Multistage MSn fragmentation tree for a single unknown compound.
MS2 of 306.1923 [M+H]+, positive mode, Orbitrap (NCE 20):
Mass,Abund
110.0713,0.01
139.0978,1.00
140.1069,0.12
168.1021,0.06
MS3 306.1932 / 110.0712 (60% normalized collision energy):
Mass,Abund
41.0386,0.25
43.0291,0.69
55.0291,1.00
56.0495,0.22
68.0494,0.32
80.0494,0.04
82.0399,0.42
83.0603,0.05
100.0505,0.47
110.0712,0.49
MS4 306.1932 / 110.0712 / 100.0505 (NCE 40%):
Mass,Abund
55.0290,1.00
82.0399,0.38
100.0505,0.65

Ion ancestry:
C15H24N5O2+, minus C10H16N2O2 gives C5H8N3+
- Neutral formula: C15H23N5O2
- Structure, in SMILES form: CC(=O)NC1(C(=O)N2CCC(c3ncn[nH]3)C2)CCCCC1
